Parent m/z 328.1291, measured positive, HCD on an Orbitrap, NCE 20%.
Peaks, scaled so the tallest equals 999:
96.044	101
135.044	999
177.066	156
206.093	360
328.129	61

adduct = [M+H]+
formula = C17H17N3O4
smiles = O=C(NCc1ccc2c(c1)OCO2)N1CC(Oc2cccnc2)C1
